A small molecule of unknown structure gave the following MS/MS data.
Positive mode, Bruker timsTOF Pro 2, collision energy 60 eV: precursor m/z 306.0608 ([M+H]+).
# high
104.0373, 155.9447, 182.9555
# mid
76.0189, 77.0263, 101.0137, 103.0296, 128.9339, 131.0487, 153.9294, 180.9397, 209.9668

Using [M+H]+, the arithmetic 306.0608 - 1.0073 gives 305.0535 Da for M.
Elemental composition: C14H16BrN3, +2.5 ppm, RDBE 8.
Working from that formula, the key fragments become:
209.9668 C7H5BrN3+, loss of C7H12
182.9555 C6H4BrN2+, loss of C8H13N
180.9397 C6H2BrN2+, loss of C8H15N
155.9447 C5H3BrN+, loss of C9H14N2
104.0373 C6H4N2+, loss of C8H13BrN
Substructures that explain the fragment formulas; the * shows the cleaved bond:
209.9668 *CN(*)c1ncc(Br)cc1C#N
182.9555 *c1ncc(Br)cc1C#N
180.9397 *c1ncc(Br)cc1C#N
155.9447 *c1cc(Br)cnc1*
Match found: C14H16BrN3 / N#Cc1cc(Br)cnc1N1CCC12CCCCC2
